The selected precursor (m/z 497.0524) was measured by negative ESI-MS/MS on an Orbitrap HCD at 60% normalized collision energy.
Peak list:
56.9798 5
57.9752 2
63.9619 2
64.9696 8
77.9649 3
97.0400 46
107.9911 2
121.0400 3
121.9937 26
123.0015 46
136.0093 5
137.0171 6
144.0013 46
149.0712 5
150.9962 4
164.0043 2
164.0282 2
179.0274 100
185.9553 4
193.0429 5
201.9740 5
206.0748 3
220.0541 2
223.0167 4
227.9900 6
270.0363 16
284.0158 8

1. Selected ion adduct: [M-H]-
2. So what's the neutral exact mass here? 498.0599
3. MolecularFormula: C20H20ClFN4O4S2
4. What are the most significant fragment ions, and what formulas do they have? 284.0158 C12H11ClNO3S-; 193.0429 C11H10ClO-; 179.0274 C10H8ClO-; 97.0400 C4H5N2O-; 64.9696 HO2S-
5. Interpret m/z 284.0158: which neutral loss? C8H8FN3OS
6. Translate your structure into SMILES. CCc1nc(-c2csc(S(=O)(=O)N3CCCC(C(=O)Nc4ccc(F)c(Cl)c4)C3)c2)no1
